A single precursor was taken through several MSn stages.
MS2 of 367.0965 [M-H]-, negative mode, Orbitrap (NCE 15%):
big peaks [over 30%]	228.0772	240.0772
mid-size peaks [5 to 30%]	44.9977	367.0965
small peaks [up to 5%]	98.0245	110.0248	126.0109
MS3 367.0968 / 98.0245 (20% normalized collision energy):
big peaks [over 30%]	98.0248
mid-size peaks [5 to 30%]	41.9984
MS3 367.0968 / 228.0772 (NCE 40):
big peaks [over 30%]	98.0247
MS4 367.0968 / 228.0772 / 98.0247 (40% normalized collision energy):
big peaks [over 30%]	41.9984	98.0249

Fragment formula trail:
C19H16ClN4O2-, minus C15H12ClN3 gives C4H4NO2-
C19H16ClN4O2-, minus C7H6ClN gives C12H10N3O2-, minus C8H6N2 gives C4H4NO2-
What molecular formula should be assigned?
C19H17ClN4O2
Annotation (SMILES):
N(Cc1nc2ccccc2[nH]1)C(=O)C1CC(=O)N(c2ccc(Cl)cc2)C1
